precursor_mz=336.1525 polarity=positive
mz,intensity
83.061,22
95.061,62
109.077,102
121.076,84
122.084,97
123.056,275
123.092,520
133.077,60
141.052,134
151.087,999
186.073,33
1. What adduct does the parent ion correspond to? [M+H]+
2. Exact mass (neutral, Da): 335.1445
3. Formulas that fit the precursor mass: C17H19F2N3O2 (+2.1 ppm), C12H22FN5O3S (+7.4 ppm), C23H17N3 (+8.9 ppm); 45 CHNOPSFCl formulas within 10 ppm
4. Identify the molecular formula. C17H19F2N3O2
5. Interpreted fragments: 151.087 C8H11N2O+, 141.052 C8H7F2+, 123.092 C7H11N2+, 122.084 C7H10N2+, 109.077 C6H9N2+
6. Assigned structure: c1[nH]c(C2(NC(=O)CCc3cc(F)ccc3F)CCOC2)nc1C
7. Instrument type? Bruker timsTOF Pro 2
8. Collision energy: 40 eV
9. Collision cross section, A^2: 171.8
